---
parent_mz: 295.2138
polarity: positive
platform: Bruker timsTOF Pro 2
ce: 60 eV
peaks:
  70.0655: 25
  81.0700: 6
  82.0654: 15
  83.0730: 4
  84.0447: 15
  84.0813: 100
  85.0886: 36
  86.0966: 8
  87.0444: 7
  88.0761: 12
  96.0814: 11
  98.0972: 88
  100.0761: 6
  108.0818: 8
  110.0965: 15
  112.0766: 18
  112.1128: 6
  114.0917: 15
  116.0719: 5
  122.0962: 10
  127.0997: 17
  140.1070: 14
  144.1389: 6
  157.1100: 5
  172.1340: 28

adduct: [M+H]+
formula: C15H26N4O2
smiles: COCC1CN(Cc2nnc(C3CC3)n2C)CC(C)(C)O1
name: 4-[(5-cyclopropyl-4-methyl-4H-1,2,4-triazol-3-yl)methyl]-6-(methoxymethyl)-2,2-dimethylmorpholine
